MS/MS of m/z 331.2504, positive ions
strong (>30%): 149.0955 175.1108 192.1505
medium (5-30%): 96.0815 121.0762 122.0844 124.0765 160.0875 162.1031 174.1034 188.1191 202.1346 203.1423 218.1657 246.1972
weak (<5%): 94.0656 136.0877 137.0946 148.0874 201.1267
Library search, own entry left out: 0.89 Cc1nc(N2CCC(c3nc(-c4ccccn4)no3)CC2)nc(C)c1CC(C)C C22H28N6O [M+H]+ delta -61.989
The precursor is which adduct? [M+H]+
neutral_monoisotopic_mass: 330.2420
Neutral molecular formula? C19H30N4O
Which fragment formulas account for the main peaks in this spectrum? 218.1657 C13H20N3+; 192.1505 C11H18N3+; 174.1034 C10H12N3+
Sum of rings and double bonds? 7
Structure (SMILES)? Cc1nc(N2CCC(N3CCCC3=O)CC2)nc(C)c1CC(C)C
Which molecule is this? 1-{1-[4,6-dimethyl-5-(2-methylpropyl)pyrimidin-2-yl]piperidin-4-yl}pyrrolidin-2-one
Instrument: Bruker timsTOF Pro 2
Collision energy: 60 eV
